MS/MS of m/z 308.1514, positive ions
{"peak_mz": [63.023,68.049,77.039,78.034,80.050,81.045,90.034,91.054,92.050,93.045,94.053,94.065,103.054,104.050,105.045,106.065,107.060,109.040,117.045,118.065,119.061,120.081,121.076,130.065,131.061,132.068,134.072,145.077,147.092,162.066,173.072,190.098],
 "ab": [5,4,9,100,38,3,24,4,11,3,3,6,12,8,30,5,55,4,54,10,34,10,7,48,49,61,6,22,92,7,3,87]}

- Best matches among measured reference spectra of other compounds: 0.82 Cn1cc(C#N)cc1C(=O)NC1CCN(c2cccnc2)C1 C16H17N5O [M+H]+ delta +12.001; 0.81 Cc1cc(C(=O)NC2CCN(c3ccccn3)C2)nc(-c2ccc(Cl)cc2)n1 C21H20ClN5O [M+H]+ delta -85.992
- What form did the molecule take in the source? [M+H]+
- Formula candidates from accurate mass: C9H19ClFN9 (+1.7 ppm), C17H17N5O (+2.6 ppm), C15H22N3O2P (-2.7 ppm), C9H18F5N5O (+3.2 ppm); 24 CHNOPSFCl formulas within 10 ppm
- Predicted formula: C17H17N5O
- Parent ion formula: C17H18N5O+
- Write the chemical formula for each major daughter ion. 190.098 C10H12N3O+, 147.092 C9H11N2+, 132.068 C8H8N2+, 107.060 C6H7N2+, 78.034 C5H4N+
- RDBE: 12
- What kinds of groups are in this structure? amide, nitrile, pyridine, pyrrolidine
- Structure, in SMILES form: Cc1nc(C(=O)NC2CCN(c3cccnc3)C2)ccc1C#N
- Instrument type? Bruker timsTOF Pro 2
- Energy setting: 60 eV
- Collision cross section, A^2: 182.9
